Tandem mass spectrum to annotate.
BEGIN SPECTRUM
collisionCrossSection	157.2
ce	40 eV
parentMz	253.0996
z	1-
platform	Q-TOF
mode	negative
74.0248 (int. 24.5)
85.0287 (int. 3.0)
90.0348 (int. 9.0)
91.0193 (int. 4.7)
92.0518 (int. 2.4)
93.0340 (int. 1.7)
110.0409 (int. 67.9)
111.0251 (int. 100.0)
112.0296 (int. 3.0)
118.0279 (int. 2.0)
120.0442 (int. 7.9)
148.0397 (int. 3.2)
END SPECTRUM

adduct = [M-H]-
formula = C12H15FN2O3
smiles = CC(CC(N)=O)NC(=O)COc1ccccc1F
